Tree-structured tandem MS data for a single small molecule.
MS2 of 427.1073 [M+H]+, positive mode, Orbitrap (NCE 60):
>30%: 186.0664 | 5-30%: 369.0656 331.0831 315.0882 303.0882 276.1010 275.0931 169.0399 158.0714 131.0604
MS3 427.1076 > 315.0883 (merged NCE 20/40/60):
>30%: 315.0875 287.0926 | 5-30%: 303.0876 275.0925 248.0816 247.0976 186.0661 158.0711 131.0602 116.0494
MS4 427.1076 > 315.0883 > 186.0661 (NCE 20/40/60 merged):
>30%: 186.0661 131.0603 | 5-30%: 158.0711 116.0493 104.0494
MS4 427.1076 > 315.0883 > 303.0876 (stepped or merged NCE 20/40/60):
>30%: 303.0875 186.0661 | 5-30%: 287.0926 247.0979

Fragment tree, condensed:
C20H19N4O5S+ -(C2H8O3S)-> C18H11N4O2+ -(C)-> C17H11N4O2+
1. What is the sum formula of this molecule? C20H18N4O5S
2. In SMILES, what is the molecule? COc1cccc(-c2nc3c(c(S(C)(=O)=O)nn3-c3ccccc3)c(=O)[nH]2)c1OC
3. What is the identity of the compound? 6-(2,3-dimethoxyphenyl)-3-(methylsulfonyl)-1-phenyl-1,5-dihydro-4H-pyrazolo[3,4-d]pyrimidin-4-one
